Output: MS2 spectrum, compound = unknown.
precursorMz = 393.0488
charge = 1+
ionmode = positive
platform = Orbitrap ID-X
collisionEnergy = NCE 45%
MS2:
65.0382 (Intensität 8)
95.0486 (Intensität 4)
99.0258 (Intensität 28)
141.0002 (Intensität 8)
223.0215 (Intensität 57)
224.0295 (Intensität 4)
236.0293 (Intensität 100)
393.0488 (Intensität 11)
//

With [M+H]+ as the ion type, we get M = 393.0488 - 1.0073 = 392.0415.
Mass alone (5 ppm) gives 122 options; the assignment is C18H17ClN2O2S2, error -1.2 ppm, RDBE 11.
How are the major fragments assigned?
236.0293 C12H11ClNS+, loss of C6H7NO2S
224.0295 C11H11ClNS+, loss of C7H7NO2S
141.0002 C6H5O2S+, loss of C12H13ClN2S
99.0258 C5H7S+, loss of C13H11ClN2O2S
Structural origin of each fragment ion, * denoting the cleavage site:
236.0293 *CCc1sc(-c2ccc(Cl)cc2)nc1C
224.0295 *Cc1sc(-c2ccc(Cl)cc2)nc1C
141.0002 *S(=O)(=O)c1ccccc1
Candidate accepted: Cc1nc(-c2ccc(Cl)cc2)sc1CCNS(=O)(=O)c1ccccc1, C18H17ClN2O2S2.
